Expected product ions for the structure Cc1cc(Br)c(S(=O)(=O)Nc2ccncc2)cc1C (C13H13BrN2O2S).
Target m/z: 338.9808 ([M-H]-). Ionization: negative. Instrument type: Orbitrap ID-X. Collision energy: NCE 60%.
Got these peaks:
LARGE (>30%)	78.9185 [Br-],92.0376 [C5H4N2-],93.0454 [C5H5N2-]
SMALL (<5%)	195.0925,338.9807 [C13H12BrN2O2S-]
